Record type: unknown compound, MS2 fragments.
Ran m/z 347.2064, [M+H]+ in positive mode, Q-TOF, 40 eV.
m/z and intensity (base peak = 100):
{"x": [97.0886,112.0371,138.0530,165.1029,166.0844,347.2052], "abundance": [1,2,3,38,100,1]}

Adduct [M+H]+ -> M = 347.2064 - 1.0073 = 346.1991 Da
Elemental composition C16H25F3N4O (+3.1 ppm, RDBE 5), picked from 30 formulas within 10 ppm.
Breaking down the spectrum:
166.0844 C7H11F3N+, loss of C9H15N3O
165.1029 C9H13N2O+, loss of C7H13F3N2
Which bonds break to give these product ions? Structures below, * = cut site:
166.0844 *C1CCC(C(F)(F)F)N(C)C1
165.1029 *C(=O)c1cc(C(C)(C)C)nn1C
Our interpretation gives 3-tert-butyl-1-methyl-N-[1-methyl-6-(trifluoromethyl)piperidin-3-yl]-1H-pyrazole-5-carboxamide (C16H25F3N4O): CN1CC(NC(=O)c2cc(C(C)(C)C)nn2C)CCC1C(F)(F)F
